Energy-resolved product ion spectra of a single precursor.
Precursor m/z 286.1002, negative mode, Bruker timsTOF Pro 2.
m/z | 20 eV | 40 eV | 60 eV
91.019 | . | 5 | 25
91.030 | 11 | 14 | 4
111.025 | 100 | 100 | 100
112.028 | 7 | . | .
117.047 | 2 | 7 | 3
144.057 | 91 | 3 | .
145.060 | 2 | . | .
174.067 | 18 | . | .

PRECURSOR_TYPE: [M-H]-
Proposed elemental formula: C15H14FN3O2
Give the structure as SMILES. N#Cc1ccc(NCC(O)COc2ccc(F)cc2)nc1
Name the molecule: 6-{[3-(4-fluorophenoxy)-2-hydroxypropyl]amino}pyridine-3-carbonitrile
